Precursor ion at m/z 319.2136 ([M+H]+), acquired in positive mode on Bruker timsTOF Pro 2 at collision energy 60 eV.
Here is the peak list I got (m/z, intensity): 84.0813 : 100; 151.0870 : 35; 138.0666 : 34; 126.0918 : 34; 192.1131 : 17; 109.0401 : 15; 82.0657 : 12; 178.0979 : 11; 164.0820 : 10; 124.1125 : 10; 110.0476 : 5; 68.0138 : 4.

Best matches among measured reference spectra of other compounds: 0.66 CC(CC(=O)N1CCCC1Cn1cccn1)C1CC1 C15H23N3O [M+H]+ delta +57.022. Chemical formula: C17H26N4O2. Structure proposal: CCOc1cc(N2CCCC2CN(C(C)=O)C2CC2)nc(C)n1.
